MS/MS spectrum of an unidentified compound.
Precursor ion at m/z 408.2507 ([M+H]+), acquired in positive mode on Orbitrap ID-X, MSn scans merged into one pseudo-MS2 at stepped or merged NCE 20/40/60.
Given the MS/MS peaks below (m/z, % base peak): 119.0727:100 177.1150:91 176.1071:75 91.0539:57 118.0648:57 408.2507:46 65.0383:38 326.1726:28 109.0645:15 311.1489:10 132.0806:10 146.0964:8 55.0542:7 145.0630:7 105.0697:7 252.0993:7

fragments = 177.1150 C11H15NO+; 176.1071 C11H14NO+; 119.0727 C8H9N+
formula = C22H29N7O
class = Organoheterocyclic compounds > Oxazinanes > Morpholines
smiles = Cc1cc(N2CCOCC2)ccc1Nc1nc(NC2CCCCC2)c2[nH]cnc2n1
